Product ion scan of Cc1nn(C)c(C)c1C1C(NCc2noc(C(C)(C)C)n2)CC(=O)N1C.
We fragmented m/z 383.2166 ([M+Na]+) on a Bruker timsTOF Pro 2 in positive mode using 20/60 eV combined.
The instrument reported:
- Large, above 30% of base peak: 257.138 [C12H18N4NaO+]; 383.220
- Medium, 5-30%: 258.148
- Small, below 5%: 94.066 [C6H8N+]; 95.063; 125.070 [C6H9N2O+]; 258.159
Ion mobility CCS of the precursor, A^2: 203.3
